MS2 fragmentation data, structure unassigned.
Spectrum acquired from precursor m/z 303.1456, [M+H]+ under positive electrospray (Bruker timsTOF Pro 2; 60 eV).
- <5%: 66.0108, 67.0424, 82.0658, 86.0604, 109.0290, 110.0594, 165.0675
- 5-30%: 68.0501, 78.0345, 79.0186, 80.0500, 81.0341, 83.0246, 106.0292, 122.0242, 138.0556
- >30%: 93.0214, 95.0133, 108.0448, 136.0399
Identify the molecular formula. C15H18N4O3
Groups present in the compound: amide; methoxy; pyridine; piperidine
Structure, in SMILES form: COc1ccc(C(=O)N2CCC(c3nc(C)no3)CC2)cn1
State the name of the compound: 2-methoxy-5-[4-(3-methyl-1,2,4-oxadiazol-5-yl)piperidine-1-carbonyl]pyridine
